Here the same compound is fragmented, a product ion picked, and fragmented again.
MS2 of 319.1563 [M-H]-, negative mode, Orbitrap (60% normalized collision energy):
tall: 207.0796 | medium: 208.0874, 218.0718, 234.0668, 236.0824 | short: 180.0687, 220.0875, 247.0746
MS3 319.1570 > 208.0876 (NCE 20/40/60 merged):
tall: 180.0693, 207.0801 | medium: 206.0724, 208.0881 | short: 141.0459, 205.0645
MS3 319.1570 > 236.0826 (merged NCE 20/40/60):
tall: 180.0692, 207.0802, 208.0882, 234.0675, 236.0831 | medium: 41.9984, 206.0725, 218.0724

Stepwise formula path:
C19H19N4O- -(C6H9NO)-> C13H10N3-
C19H19N4O- -(C5H9N)-> C14H10N3O-
Q: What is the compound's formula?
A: C19H20N4O
Q: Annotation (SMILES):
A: CN1CCCC1C(=O)Nc1ccc(-c2nc3ccccc3[nH]2)cc1
